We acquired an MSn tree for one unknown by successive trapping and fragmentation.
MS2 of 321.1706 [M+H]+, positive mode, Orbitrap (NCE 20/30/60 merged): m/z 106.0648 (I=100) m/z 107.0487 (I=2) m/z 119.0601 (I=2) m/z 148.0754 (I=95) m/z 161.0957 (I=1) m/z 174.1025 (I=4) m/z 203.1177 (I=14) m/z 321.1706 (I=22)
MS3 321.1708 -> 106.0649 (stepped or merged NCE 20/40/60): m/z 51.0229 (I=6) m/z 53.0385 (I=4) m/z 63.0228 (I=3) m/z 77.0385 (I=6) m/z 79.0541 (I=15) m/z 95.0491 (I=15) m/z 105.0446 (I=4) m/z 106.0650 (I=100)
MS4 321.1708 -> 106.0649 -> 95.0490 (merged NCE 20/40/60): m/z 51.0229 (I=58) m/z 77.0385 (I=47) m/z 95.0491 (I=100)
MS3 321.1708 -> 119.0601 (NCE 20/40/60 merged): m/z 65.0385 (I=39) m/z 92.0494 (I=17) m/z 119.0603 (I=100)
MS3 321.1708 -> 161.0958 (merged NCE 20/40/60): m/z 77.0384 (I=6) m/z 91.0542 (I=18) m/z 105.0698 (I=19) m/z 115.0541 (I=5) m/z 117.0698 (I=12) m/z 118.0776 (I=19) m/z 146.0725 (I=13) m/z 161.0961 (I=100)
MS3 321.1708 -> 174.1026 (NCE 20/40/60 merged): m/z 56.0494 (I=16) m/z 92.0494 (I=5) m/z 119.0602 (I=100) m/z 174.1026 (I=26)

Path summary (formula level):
C19H21N4O+ -(C12H13N3O)-> C7H8N+
C19H21N4O+ -(C12H14N2O)-> C7H7N2+
C19H21N4O+ -(C9H9NO)-> C10H12N3+
FORMULA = C19H20N4O
SMILES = CC(=O)Nc1ccc(CN2CC(n3cnc4ccccc43)C2)cc1
